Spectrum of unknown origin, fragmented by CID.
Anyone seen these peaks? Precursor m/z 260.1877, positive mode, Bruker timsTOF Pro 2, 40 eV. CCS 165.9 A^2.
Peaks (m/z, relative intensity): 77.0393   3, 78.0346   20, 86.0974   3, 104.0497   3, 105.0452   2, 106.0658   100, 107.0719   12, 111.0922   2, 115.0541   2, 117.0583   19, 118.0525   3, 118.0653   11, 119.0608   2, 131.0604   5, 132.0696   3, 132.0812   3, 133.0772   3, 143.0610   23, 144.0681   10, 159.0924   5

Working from [M+H]+: M = 260.1877 - 1.0073 = 259.1804 Da.
Mass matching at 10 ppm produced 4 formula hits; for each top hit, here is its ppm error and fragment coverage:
C11H22FN5O -1.6 ppm, 24%
C14H21N5 +2.8 ppm, 95%
C13H25NO4 +8.0 ppm, 7%
Note: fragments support C14H21N5 best. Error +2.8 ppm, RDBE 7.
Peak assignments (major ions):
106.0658 C7H8N+, loss of C7H14N4
86.0974 C5H12N+, loss of C9H10N4
78.0346 C5H4N+, loss of C9H18N4
77.0393 C6H5+, loss of C8H17N5
Possible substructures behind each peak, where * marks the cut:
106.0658 *C(C)c1ccccn1
86.0974 *CN(C)C(C)C
78.0346 *c1ccccn1
Solution: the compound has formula C14H21N5 and SMILES CC(C)N(C)Cc1cn(C(C)c2ccccn2)nn1.
